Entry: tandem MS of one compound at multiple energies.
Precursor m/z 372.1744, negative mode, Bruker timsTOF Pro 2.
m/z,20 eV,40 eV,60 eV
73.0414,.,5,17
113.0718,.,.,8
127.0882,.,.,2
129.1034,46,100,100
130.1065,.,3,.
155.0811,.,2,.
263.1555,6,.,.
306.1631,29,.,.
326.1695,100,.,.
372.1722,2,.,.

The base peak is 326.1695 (C16H22F2N3O2-) when the collision energy is low and 129.1034 (C6H13N2O-) when it is high.
{"adduct": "[M+HCOO]-", "fragments": "326.1695 C16H22F2N3O2-, 129.1034 C6H13N2O-, 73.0414 C2H5N2O-", "formula": "C16H23F2N3O2", "smiles": "CCC(NC(=O)NCC(=O)NC(C)(C)C)c1cc(F)ccc1F"}
